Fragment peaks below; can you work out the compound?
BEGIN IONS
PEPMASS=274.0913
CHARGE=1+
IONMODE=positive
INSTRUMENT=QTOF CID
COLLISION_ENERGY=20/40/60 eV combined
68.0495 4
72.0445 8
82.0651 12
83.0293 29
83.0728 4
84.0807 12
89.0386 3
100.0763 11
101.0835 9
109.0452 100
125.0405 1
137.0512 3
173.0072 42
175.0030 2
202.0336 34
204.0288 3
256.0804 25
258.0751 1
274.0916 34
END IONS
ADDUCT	[M+H]+
FORMULA	C12H16FNO3S
SMILES	Cc1cc(F)ccc1S(=O)(=O)N1CCC(O)CC1
